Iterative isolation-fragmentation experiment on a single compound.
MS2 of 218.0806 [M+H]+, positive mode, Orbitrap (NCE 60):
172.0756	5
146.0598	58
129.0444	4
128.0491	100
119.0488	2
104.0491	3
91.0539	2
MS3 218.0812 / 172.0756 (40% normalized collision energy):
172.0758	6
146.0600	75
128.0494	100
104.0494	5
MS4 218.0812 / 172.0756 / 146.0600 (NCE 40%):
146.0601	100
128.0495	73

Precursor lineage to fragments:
C12H12NO3+, minus CH2O2 gives C11H10NO+, minus C2H2 gives C9H8NO+
Formula: C12H11NO3
Smiles: CC(C(=O)O)n1ccc2ccccc2c1=O
